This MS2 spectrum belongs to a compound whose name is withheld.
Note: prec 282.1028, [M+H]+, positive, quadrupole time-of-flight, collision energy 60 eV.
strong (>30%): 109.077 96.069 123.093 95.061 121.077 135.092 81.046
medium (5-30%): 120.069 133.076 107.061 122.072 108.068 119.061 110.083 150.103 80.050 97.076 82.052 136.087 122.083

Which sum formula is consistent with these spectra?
C11H15N5O2S
Enter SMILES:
c1(C)cn2c(n1)CCC(NS(=O)(=O)c1c[nH]cn1)C2
